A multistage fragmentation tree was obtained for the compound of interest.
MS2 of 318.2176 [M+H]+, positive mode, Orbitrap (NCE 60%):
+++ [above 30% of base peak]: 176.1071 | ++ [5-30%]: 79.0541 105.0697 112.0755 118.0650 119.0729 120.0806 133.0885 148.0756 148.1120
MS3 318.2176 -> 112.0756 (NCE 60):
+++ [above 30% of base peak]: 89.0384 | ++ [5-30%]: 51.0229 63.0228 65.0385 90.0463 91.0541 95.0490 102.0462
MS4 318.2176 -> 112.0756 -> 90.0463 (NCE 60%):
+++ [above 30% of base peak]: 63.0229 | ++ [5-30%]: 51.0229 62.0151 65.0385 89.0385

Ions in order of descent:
C18H28N3O2+ -(C12H18N2O)-> C6H10NO+
Question: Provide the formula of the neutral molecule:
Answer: C18H27N3O2
Question: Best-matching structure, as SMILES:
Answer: CCN(CC)c1ccc(C(=O)N2CCN3CCOCC3C2)cc1
